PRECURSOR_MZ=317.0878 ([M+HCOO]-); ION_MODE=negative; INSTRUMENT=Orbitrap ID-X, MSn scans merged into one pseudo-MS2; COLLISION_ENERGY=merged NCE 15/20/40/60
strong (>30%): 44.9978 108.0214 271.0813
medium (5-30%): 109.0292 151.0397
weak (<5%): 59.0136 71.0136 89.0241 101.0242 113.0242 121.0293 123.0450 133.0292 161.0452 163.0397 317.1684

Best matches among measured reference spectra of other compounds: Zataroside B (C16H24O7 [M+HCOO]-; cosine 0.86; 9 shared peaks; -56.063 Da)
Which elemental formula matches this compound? C12H16O7
Which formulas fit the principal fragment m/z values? 271.0813 C12H15O7-; 163.0397 C9H7O3-; 151.0397 C8H7O3-; 109.0292 C6H5O2-; 108.0214 C6H4O2-; 101.0242 C4H5O3-; 71.0136 C3H3O2-; 44.9978 CHO2-
Signature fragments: 113.0242 = hexuronic-acid or hexose ring fragment
What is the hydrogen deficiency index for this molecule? 5
Class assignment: Organooxygen compounds / Carbohydrates and carbohydrate conjugates
Structure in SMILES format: OCC1OC(Oc2ccc(O)cc2)C(O)C(O)C1O
